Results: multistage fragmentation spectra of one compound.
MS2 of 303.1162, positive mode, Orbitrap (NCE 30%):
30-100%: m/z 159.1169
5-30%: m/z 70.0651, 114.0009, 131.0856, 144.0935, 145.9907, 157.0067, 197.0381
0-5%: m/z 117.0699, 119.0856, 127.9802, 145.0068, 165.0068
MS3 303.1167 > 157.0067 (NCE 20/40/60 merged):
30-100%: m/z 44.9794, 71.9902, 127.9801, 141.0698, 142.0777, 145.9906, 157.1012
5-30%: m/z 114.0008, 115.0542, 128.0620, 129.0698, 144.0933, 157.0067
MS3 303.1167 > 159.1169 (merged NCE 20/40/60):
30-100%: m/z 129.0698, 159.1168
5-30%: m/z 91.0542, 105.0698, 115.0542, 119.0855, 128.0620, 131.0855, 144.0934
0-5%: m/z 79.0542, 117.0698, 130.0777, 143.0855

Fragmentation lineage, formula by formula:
C16H19N2O2S+ -(C11H14)-> C5H5N2O2S+
C16H19N2O2S+ -(C4H4N2O2S)-> C12H15+
{"adduct": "[M+H]+", "formula": "C16H18N2O2S", "smiles": "Cc1cccc(C2CCCN2C(=O)c2csc(=O)[nH]2)c1C"}
